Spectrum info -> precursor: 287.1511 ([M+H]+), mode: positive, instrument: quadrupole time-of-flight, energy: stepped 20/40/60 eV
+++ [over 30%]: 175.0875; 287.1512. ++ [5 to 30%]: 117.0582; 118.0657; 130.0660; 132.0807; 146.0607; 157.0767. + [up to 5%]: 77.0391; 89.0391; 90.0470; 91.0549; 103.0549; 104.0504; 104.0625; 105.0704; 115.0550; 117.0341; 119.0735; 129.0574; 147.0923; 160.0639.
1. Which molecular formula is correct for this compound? C15H18N4O2
2. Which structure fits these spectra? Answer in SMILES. CC(C)c1noc(CNc2ccc3c(c2)CCNC3=O)n1
